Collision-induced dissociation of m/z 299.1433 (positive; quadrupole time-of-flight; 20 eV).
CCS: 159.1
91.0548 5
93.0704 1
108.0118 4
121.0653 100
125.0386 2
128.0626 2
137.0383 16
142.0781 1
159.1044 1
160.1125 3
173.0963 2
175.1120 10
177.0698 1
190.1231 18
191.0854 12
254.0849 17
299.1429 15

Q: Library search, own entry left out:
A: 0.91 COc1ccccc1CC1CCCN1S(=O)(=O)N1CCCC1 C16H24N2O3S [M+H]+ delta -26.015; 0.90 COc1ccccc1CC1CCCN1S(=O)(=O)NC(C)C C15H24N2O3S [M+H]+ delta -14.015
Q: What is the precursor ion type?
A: [M+H]+
Q: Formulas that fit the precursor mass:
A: C12H27O4PS (-2.5 ppm), C14H22N2O3S (+3.1 ppm), C14H25ClF2S (+8.9 ppm); 31 CHNOPSFCl formulas within 10 ppm
Q: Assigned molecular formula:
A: C14H22N2O3S
Q: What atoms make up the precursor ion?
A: C14H23N2O3S+
Q: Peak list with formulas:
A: 254.0849 C12H16NO3S+, 191.0854 C7H15N2O2S+, 190.1231 C12H16NO+, 175.1120 C12H15O+, 160.1125 C11H14N+, 121.0653 C8H9O+, 108.0118 C2H6NO2S+, 91.0548 C7H7+
Q: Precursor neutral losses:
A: C2H7N (dimethylamine or ethylamine) to 254.0849
Q: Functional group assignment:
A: methoxy; sulfonamide; benzene ring; pyrrolidine
Q: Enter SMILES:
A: COc1ccccc1CC1CCCN1S(=O)(=O)N(C)C
